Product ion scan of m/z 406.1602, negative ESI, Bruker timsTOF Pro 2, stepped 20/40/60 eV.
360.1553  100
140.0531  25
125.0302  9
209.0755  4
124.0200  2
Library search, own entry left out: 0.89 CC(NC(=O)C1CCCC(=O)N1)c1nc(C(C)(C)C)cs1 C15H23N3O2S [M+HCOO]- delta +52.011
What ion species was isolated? [M+HCOO]-
Formulas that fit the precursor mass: C19H24FN3OS (-1.1 ppm), C18H23N3O5 (-4.9 ppm), C15H28N3O3PS (+8.6 ppm); 68 CHNOPSFCl formulas within 10 ppm
Determine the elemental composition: C19H24FN3OS
How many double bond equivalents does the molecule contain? 9
Structure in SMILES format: Fc1ccc2c(c1)CCN(C(=O)NC(C)c1nc(C(C)(C)C)cs1)C2
